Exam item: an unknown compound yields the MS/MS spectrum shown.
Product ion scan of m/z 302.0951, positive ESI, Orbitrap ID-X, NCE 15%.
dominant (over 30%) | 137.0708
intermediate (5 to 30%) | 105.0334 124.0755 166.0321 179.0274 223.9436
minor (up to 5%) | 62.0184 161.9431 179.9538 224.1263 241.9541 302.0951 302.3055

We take [M+H]+, so the intact neutral weighs 302.0951 - 1.0073 = 301.0878 Da.
Searched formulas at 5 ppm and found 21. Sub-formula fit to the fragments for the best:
C12H13F2N3O4 +1.4 ppm, 69%
C15H15N3O2S -2.2 ppm, 84%
C8H12FN9OS +2.9 ppm, 84%
Result: C15H15N3O2S (-2.2 ppm, RDBE 10). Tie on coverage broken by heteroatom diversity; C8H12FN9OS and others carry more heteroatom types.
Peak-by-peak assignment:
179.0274 C8H7N2OS+, loss of C7H9NO
166.0321 C8H8NOS+, loss of C7H8N2O
137.0708 C7H9N2O+, loss of C8H7NOS
124.0755 C7H10NO+, loss of C8H6N2OS
105.0334 C7H5O+, loss of C8H11N3OS; benzoyl
So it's c1ccc(C(=O)NNC(=S)Nc2ccccc2OC)cc1, which fits C15H15N3O2S.
